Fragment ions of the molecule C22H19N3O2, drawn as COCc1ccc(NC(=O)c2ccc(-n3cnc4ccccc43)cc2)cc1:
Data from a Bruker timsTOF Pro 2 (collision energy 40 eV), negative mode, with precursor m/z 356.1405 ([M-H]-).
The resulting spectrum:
+++ (>30%): 117.047; 193.077. ++ (5-30%): 103.043; 324.115; 325.122. + (<5%): 218.072; 356.141.
CCS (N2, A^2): 199.4
